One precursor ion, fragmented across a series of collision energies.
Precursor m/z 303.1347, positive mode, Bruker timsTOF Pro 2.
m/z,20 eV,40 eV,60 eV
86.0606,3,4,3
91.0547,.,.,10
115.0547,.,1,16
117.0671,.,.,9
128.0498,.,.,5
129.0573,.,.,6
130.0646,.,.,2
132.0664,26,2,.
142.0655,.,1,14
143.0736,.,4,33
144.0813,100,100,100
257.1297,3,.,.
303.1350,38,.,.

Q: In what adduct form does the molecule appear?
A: [M+H]+
Q: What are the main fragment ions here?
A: 144.0813 C10H10N+, 143.0736 C10H9N+, 142.0655 C10H8N+, 132.0664 C5H10NO3+, 115.0547 C9H7+
Q: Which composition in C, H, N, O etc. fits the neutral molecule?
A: C16H18N2O4
Q: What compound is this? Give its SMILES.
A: [nH]1cc(CC(=O)N2CCOC(C(=O)O)C2)c2ccc(C)cc12
